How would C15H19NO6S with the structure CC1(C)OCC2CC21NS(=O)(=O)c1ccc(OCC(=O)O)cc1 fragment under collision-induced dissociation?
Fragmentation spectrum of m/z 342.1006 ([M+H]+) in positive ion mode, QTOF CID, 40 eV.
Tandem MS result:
Large [>30%]: 93.0341 [C6H5O+]	109.0290	112.0765 [C6H10NO+]	151.0397 [C8H7O3+]	167.0344	179.0462 | Medium [5-30%]: 77.0393 [C6H5+]	84.0816 [C5H10N+]	97.0896 [C6H11N+]	105.0341 [C7H5O+]	110.0974 [C7H12N+]	121.0293 [C7H5O2+]	126.0919 [C7H12NO+]	127.0999 [C7H13NO+]	141.0012 [C6H5O2S+]	215.0014 [C8H7O5S+]
Collision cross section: 174.3
